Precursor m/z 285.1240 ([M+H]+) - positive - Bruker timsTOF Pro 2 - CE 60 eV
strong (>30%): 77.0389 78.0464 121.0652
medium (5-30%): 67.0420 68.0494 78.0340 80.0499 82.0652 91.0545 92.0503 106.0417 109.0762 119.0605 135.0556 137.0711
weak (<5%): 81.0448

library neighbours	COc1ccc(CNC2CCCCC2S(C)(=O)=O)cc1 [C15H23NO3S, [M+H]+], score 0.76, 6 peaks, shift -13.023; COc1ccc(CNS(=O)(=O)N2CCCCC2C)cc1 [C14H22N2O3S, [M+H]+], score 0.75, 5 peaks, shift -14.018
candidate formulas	C16H16N2O3 (+2.2 ppm), C16H16F4 (-7.4 ppm), C12H22ClFO4 (-8.2 ppm), C16H19ClF2 (+8.4 ppm), C13H20N2O3S (-9.6 ppm); 32 CHNOPSFCl formulas within 10 ppm
formula	C16H16N2O3
fragments	121.0652 C8H9O+; 91.0545 C7H7+; 78.0464 C6H6+; 78.0340 C5H4N+; 77.0389 C6H5+
smiles	COc1ccc(CC(=O)N2CCOc3ncccc32)cc1
